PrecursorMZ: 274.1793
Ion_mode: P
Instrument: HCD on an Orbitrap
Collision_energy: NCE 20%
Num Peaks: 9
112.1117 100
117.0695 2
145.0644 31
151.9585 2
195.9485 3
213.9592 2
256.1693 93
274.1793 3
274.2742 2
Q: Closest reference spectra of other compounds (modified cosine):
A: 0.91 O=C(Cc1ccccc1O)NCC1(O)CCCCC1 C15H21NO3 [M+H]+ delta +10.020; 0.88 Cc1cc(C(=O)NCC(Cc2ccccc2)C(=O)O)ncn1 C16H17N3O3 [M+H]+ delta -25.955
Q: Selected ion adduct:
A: [M+H]+
Q: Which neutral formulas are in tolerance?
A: C12H23F4NO (+1.6 ppm), C10H20FN7O (+2.5 ppm), C17H23NO2 (-3.1 ppm); 5 CHNOPSFCl formulas within 5 ppm
Q: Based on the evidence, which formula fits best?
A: C17H23NO2
Q: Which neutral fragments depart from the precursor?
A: H2O (water) to 256.1693
Q: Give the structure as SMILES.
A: CC(C)(O)C1CCCN1C(=O)C1CC1c1ccccc1
